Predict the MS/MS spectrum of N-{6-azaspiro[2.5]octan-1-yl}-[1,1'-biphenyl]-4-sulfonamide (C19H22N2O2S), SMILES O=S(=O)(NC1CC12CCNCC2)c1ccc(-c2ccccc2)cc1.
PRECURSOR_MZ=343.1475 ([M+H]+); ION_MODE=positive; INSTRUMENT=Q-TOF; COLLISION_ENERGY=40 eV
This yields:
```
217.0323 : 28.4 = C12H9O2S+
181.0768 : 28.2
169.0652 : 10.0
153.0705 : 100.0 = C12H9+
152.0623 : 20.5 = C12H8+
110.0968 : 58.2 = C7H12N+
109.0889 : 33.0 = C7H11N+
108.0811 : 24.7 = C7H10N+
96.0811 : 14.1 = C6H10N+
94.0654 : 9.9 = C6H8N+
82.0656 : 12.6 = C5H8N+
81.0705 : 8.4 = C6H9+
```
